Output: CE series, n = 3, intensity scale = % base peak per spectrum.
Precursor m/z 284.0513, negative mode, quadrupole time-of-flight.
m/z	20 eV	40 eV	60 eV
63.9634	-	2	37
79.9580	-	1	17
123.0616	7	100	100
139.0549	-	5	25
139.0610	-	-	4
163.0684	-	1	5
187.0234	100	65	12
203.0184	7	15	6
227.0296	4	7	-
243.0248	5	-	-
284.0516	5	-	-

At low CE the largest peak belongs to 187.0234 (C8H8FO2S-); by high CE, 123.0616 (C8H8F-) is largest.
1. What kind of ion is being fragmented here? [M-H]-
2. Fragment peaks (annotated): 187.0234 C8H8FO2S-; 123.0616 C8H8F-; 79.9580 O3S-; 63.9634 O2S-
3. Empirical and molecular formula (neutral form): C11H12FN3O3S
4. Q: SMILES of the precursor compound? Cc1cc(S(=O)(=O)Nc2nonc2C)cc(C)c1F
